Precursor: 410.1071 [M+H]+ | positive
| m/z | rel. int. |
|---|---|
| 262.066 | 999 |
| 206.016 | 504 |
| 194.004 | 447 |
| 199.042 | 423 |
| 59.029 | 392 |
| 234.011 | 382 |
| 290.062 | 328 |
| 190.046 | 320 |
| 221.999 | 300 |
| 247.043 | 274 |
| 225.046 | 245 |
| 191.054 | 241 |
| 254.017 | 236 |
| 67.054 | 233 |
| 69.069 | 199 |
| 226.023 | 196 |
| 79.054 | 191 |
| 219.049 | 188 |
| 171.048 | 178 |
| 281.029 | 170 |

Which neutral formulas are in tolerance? C19H18ClF2N3O3 (-1.6 ppm), C20H22ClFNO3P (-2.8 ppm), C20H13F2N5O3 (+2.9 ppm), C13H23Cl2F2N3O5 (+3.8 ppm), C22H20ClN3OS (-4.2 ppm); 97 CHNOPSFCl formulas within 5 ppm
State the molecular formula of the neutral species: C19H18ClF2N3O3
Ion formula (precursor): C19H19ClF2N3O3+
To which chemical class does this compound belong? Quinoline carboxylic acids
Resolved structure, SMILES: NC1CN(c2c(F)cc3c(=O)c(C(=O)O)cn(C4CC4F)c3c2Cl)CC12CC2
Which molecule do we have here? Sitafloxacin
Instrument: Orbitrap ID-X
Which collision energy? 60% (normalized)
